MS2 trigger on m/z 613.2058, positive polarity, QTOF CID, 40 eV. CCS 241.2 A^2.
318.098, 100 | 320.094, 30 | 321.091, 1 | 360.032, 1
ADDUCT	[2M+Na]+
FORMULA	C14H18ClN3O2
FRAGMENTS	318.098 C14H18ClN3NaO2+
